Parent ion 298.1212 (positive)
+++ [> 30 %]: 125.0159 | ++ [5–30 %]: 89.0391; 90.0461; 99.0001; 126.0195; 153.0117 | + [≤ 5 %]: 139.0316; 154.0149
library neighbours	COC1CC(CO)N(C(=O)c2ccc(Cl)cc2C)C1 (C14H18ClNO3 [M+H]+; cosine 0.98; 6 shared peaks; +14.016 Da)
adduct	[M+H]+
neutral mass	297.1132
formula	C15H20ClNO3
diagnostic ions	125.0159 = chlorobenzyl
groups	amide, methoxy, benzene ring, aryl chloride
smiles	COCC(NC(=O)c1ccc(Cl)cc1C)C1CCCO1
name	4-chloro-N-[2-methoxy-1-(oxolan-2-yl)ethyl]-2-methylbenzamide
instrument	Bruker timsTOF Pro 2
collision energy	60 eV
ccs	167.3
